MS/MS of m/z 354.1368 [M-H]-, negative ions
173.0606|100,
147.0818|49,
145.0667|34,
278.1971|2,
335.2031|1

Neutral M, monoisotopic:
355.1420
Which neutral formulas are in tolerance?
C13H19ClFN9 (+1.3 ppm), C11H23F5N3O2P (-2.1 ppm), C20H21NO5 (+5.9 ppm); 56 CHNOPSFCl formulas within 10 ppm
Which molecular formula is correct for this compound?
C20H21NO5
Elemental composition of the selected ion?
C20H20NO5-
Translate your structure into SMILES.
COc1cc(CNC(=O)CC2CCOc3ccccc32)ccc1C(=O)O
Compound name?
4-{[2-(3,4-dihydro-2H-1-benzopyran-4-yl)acetamido]methyl}-2-methoxybenzoic acid
MS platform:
Bruker timsTOF Pro 2
Collision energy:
40 eV
Collision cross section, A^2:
207.3
